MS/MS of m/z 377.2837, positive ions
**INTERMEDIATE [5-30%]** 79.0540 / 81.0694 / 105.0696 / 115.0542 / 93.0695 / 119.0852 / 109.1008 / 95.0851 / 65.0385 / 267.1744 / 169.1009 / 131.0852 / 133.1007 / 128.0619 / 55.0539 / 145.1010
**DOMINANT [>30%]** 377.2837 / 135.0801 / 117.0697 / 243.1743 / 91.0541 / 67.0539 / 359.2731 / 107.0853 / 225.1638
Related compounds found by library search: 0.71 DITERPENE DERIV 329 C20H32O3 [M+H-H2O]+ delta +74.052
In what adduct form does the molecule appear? [M+H-2H2O]+
Formula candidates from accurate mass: C27H40O3 (-0.5 ppm), C22H41ClN4O (+1.6 ppm), C22H40F4O2 (+2.7 ppm); 13 CHNOPSFCl formulas within 5 ppm
State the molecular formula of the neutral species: C27H40O3
What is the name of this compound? suprasterol of calcipotriol
Proposed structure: CC(C=CC(O)C1CC1)C1CCC2C1(C)CCCC21C2CC3=C(CC(O)CC3O)C21
Which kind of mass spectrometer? Orbitrap ID-X, MSn scans merged into one pseudo-MS2
Collision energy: NCE 20/30/40/60 merged
